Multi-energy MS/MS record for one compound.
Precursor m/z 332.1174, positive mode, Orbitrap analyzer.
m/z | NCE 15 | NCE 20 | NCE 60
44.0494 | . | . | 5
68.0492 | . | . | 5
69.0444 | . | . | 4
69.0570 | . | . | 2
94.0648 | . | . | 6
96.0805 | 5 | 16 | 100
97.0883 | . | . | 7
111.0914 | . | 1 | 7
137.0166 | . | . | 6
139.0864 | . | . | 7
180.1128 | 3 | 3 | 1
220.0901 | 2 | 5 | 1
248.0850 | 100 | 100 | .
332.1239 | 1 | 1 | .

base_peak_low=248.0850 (C12H14N3OS+); base_peak_high=96.0805 (C6H10N+)
1. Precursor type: [M+H]+
2. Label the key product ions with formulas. 248.0850 C12H14N3OS+; 96.0805 C6H10N+
3. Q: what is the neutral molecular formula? C15H17N5O2S
4. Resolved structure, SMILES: c1(CN2CCCCC2c2nc(C)no2)nc(-c2cccs2)no1
5. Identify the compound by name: 2-(3-METHYL-1,2,4-OXADIAZOL-5-YL)-1-{[3-(THIOPHEN-2-YL)-1,2,4-OXADIAZOL-5-YL]METHYL}PIPERIDINE
